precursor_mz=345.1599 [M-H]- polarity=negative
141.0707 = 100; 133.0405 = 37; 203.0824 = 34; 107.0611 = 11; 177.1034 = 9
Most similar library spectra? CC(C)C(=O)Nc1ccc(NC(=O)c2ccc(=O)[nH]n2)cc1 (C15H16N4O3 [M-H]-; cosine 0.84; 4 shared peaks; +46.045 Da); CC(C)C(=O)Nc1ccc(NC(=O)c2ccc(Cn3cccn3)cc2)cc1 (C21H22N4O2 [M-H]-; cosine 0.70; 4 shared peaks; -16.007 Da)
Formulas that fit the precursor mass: C19H26ClF3 (-1.0 ppm), C22H22N2O2 (-2.7 ppm), C14H24ClFN6O (-3.6 ppm), C9H21F3N8O3 (-4.9 ppm); 26 CHNOPSFCl formulas within 5 ppm
From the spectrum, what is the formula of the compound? C22H22N2O2
Major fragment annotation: 203.0824 C11H11N2O2-, 177.1034 C10H13N2O-, 141.0707 C11H9-, 133.0405 C7H5N2O-, 107.0611 C6H7N2-
Any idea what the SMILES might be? CC(C)C(=O)Nc1cccc(NC(=O)Cc2cccc3ccccc23)c1
Instrument: Orbitrap ID-X
CE: NCE 60%
